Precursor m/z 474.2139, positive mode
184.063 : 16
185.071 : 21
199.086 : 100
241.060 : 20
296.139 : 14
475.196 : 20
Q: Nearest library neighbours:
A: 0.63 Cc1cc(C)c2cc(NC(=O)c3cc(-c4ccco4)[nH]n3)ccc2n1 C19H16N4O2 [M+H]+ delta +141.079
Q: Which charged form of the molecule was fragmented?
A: [M+H]+
Q: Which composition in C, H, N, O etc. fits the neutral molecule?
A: C26H27N5O4
Q: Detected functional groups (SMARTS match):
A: amide, lactam, methoxy, benzene ring, pyrazole
Q: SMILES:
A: COc1ccc(-n2nc(C(N)=O)c3c2C(=O)N(c2ccc(N4C(=O)CCCC4C)cc2)CC3)cc1
Q: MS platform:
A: Orbitrap ID-X
Q: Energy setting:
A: NCE 60
